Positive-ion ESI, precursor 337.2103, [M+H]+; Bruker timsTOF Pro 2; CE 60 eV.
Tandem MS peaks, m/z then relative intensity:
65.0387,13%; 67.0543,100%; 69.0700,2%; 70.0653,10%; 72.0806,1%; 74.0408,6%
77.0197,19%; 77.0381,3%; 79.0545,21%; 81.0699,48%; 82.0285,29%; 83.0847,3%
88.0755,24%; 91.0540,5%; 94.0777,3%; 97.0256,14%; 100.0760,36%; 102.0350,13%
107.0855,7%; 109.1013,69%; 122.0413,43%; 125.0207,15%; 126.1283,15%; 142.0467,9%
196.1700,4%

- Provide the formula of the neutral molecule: C16H27F3N2O2
- Deduced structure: N1(CC2(CNC(=O)CCC(F)(F)F)CCCCC2)CCOCC1
- Exam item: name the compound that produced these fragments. 4,4,4-trifluoro-N-({1-[(morpholin-4-yl)methyl]cyclohexyl}methyl)butanamide
